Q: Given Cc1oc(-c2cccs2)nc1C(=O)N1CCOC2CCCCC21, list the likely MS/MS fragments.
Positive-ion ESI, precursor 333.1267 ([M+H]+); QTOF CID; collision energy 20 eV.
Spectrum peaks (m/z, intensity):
333.1271:657 253.0646:58 237.0519:61 235.0544:999 194.0073:23 192.0118:417 124.1124:50
